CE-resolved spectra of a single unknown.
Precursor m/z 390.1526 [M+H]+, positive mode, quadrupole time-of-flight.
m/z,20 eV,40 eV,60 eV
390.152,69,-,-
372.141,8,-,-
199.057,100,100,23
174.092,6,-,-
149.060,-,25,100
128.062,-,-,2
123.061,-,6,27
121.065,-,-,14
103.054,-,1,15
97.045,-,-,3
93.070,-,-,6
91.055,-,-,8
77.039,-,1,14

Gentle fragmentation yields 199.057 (C10H9F2O2+) as the main ion, while stronger fragmentation makes 149.060 (C9H9O2+) the main ion.
{"fragments": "199.057 C10H9F2O2+; 149.060 C9H9O2+; 123.061 C8H8F+; 121.065 C8H9O+; 103.054 C8H7+", "formula": "C21H21F2NO4", "smiles": "Cc1cc(C(=O)N2CC(C(=O)O)C(c3ccccc3)C2)cc(C)c1OC(F)F"}
